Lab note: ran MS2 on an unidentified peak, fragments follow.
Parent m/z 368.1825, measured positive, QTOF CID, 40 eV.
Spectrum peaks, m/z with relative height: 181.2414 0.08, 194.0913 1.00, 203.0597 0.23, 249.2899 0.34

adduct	[M+H]+
formula	C18H21N7O2
groups	amide; benzene ring; piperidine
smiles	o1nc(C)nc1C1CCN(C(=O)C(C)n2nnc(-c3ccccc3)n2)CC1
